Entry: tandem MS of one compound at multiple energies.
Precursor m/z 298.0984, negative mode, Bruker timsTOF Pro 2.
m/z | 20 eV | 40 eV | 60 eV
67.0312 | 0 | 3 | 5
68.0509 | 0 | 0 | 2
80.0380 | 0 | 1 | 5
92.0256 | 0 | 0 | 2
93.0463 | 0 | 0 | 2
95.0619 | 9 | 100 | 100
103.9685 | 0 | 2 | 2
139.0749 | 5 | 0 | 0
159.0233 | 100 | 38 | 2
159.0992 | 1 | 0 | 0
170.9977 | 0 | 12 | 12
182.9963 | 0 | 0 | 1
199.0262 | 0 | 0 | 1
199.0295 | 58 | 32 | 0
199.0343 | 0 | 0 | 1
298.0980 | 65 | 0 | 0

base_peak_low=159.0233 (C5H7N2O2S-); base_peak_high=95.0619 (C5H7N2-)
Adduct: [M-H]-
Formula: C11H17N5O3S
Smiles: CCn1cc(S(=O)(=O)Nc2noc(C(C)(C)C)n2)cn1
